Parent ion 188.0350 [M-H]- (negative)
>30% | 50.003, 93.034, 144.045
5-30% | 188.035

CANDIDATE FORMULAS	C8H9F2NS (-0.5 ppm), C10H7NO3 (-1.7 ppm), C5H8ClN5O (+2.9 ppm)
FORMULA	C10H7NO3
FRAGMENTS	144.045 C9H6NO-; 93.034 C6H5O-; 50.003 C3N-
CLASS	Cinnamic acids and derivatives / Hydroxycinnamic acids and derivatives
SMILES	N#CC(=Cc1ccc(O)cc1)C(=O)O
NAME	alpha-cyano-4-hydroxycinnamic acid
INSTRUMENT	Orbitrap ID-X
COLLISION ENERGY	NCE 20%
